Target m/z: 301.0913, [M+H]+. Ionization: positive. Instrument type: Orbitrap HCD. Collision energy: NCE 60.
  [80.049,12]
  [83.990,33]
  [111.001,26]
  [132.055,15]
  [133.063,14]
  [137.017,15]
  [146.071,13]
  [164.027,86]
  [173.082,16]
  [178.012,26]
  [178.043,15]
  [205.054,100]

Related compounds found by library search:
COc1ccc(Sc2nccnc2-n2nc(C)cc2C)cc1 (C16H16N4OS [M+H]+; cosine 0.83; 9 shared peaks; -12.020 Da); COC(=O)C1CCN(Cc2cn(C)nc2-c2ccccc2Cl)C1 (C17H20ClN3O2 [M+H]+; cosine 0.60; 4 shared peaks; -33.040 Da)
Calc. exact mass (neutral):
300.0845
Formula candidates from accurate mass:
C15H13FN4S (-1.6 ppm), C10H16F3N2O3P (-3.5 ppm), C17H14ClFN2 (+3.6 ppm); 24 CHNOPSFCl formulas within 5 ppm
From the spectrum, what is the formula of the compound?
C15H13FN4S
What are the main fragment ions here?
205.054 C9H9N4S+, 173.082 C9H9N4+, 111.001 C4H3N2S+, 80.049 C5H6N+
Identify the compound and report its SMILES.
Cc1cc(C)n(-c2nccnc2Sc2ccccc2F)n1
